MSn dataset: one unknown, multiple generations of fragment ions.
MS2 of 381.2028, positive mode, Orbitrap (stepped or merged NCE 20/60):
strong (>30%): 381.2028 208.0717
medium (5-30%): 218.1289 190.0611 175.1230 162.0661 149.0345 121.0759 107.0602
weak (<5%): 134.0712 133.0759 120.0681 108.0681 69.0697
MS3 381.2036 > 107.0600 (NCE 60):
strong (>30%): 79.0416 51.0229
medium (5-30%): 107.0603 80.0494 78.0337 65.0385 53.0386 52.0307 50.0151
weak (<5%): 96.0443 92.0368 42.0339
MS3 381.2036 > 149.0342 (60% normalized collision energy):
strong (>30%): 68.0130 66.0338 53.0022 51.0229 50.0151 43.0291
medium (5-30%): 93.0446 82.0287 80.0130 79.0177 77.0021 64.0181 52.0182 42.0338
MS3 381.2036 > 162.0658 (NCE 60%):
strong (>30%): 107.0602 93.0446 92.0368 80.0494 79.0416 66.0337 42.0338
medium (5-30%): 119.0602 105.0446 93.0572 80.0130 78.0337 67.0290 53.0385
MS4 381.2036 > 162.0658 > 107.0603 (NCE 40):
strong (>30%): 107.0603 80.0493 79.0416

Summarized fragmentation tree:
C20H25N6O2+ -(C14H18N4O2)-> C6H7N2+
C20H25N6O2+ -(C12H17N3O)-> C8H8N3O+ -(C2HNO)-> C6H7N2+
What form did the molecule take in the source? [M+H]+. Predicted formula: C20H24N6O2. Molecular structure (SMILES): c1(C(=O)NCC2CCN(c3ccncc3)CC2)cn(C)c2c(cnn2C)c1=O.
